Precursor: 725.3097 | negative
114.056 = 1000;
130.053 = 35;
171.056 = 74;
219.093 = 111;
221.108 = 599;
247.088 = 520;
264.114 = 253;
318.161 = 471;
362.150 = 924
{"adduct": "[2M-H]-", "formula": "C21H21N3O3", "smiles": "O=C(O)C1CCN(C(=O)CCc2nc3ccccc3n2-c2ccccc2)C1", "instrument": "Bruker timsTOF Pro 2", "collision_energy": "60 eV", "ccs": "261.9"}
